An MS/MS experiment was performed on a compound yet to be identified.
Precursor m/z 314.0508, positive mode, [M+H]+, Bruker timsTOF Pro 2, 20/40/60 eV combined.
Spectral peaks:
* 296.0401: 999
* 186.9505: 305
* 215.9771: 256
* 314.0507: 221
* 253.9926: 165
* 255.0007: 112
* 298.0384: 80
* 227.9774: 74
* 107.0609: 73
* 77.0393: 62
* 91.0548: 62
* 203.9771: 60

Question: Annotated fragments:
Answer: 296.0401 C12H15BrN3O+; 215.9771 C6H7BrN3O+; 186.9505 C5H4BrN2O+
Question: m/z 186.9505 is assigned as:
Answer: C5H4BrN2O+
Question: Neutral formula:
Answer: C12H16BrN3O2
Question: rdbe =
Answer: 6
Question: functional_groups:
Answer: alcohol; methoxy; aniline nitrogen; pyrrolidine; pyrimidine; aryl bromide
Question: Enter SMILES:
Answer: COc1nc(N2CCC(O)(C3CC3)C2)ncc1Br
Question: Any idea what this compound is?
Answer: 1-(5-bromo-4-methoxypyrimidin-2-yl)-3-cyclopropylpyrrolidin-3-ol
